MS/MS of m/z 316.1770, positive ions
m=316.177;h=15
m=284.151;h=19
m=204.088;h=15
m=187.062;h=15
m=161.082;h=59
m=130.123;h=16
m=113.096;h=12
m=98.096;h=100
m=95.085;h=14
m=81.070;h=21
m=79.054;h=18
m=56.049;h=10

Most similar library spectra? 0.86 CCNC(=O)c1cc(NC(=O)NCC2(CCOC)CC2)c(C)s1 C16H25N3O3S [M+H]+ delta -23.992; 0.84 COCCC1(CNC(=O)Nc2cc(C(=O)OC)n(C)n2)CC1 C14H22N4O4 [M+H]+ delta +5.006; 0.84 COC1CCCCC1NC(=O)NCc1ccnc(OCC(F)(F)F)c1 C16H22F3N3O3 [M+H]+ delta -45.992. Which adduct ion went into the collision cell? [M+H]+. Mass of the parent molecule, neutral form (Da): 315.1695. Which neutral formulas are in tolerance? C16H21N5O2 (+0.6 ppm), C16H29NOS2 (+2.1 ppm), C13H25ClF3N3 (+2.6 ppm), C13H22FN5O3 (-3.0 ppm); 12 CHNOPSFCl formulas within 5 ppm. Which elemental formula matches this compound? C16H21N5O2. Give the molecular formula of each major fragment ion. 284.151 C15H18N5O+, 204.088 C9H10N5O+, 187.062 C9H7N4O+, 161.082 C8H9N4+, 130.123 C7H16NO+, 98.096 C6H12N+, 81.070 C6H9+, 79.054 C6H7+. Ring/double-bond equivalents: 9. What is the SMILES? COCCC1(CNC(=O)Nc2cccc(-n3ccnn3)c2)CC1. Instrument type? Orbitrap ID-X. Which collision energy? NCE 15/20/60 merged.
